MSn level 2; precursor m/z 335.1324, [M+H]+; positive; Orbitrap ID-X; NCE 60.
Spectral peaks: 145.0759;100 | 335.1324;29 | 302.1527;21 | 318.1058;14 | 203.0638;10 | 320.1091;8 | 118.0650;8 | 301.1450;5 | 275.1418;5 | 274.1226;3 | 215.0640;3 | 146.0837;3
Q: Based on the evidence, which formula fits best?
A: C19H18N4S
Q: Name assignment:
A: 2-{[(5-methyl-1H-benzimidazol-2-yl)methyl]sulfanyl}-5,6,7,8-tetrahydro-3-quinolinecarbonitrile
Q: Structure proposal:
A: c12nc(SCc3nc4ccc(C)cc4[nH]3)c(C#N)cc1CCCC2
